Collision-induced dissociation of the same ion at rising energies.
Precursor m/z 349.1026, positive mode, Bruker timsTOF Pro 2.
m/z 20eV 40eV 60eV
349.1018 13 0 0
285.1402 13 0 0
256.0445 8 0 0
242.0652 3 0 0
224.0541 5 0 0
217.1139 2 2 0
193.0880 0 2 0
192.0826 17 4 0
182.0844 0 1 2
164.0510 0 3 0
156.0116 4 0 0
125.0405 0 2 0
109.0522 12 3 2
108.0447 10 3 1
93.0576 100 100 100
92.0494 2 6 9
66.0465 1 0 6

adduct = [M+H]+
fragments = 192.0826 C11H11FNO+, 93.0576 C6H7N+
formula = C17H17FN2O3S
smiles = Cc1cc(F)c(S(=O)(=O)Nc2ccccc2)cc1NC(=O)C1CC1
